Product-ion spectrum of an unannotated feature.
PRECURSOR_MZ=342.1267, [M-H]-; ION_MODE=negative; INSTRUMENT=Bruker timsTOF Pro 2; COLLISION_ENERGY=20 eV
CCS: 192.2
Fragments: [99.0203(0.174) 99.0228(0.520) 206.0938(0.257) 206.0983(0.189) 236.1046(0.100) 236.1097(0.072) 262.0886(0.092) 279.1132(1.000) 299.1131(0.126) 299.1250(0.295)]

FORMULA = C18H18FN3O3
SMILES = Cc1ccc(-c2ccc(C(=O)NC(C(N)=O)C(N)=O)c(F)c2)cc1C
NAME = 2-({3-fluoro-3',4'-dimethyl-[1,1'-biphenyl]-4-yl}formamido)propanediamide
